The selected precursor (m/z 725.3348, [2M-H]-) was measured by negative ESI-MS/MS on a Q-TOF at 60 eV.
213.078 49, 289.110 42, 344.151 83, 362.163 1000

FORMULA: C20H21N5O2
SMILES: c1(-c2ccccc2NC(=O)c2ccc(CNC(C)=O)cc2)nc(CC)n[nH]1
NAME: 4-(acetamidomethyl)-N-[2-(3-ethyl-1H-1,2,4-triazol-5-yl)phenyl]benzamide
